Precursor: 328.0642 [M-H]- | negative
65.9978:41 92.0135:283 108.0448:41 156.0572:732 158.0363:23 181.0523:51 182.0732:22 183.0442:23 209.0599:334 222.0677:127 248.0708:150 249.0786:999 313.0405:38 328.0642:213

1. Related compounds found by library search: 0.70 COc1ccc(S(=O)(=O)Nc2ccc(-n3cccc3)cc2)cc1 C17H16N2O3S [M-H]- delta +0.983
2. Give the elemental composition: C17H15NO4S
3. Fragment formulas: 313.0405 C16H11NO4S-; 156.0572 C11H8O-; 108.0448 C6H6NO-
4. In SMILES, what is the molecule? COc1ccc2cc(S(=O)(=O)Nc3cccc(O)c3)ccc2c1
5. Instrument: Orbitrap ID-X
6. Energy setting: NCE 45%
